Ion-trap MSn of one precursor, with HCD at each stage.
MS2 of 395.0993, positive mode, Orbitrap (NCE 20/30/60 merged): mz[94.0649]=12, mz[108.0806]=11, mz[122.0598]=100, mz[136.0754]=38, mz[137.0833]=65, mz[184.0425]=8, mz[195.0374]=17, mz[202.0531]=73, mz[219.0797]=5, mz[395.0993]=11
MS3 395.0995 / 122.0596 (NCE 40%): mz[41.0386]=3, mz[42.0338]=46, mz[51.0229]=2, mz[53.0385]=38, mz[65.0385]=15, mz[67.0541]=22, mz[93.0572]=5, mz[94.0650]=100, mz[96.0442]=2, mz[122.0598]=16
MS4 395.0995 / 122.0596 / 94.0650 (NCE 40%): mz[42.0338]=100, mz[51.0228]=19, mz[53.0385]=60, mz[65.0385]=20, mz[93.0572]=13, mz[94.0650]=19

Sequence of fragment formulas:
C14H18F3N4O4S+, minus C7H10F3N3O3S gives C7H8NO+, minus CO gives C6H8N+
Adduct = [M+H]+
Formula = C14H17F3N4O4S
Smiles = CNC(=O)C1CCS(=O)(=O)C12CN(C(=O)c1n[nH]c(C(F)(F)F)c1C)C2
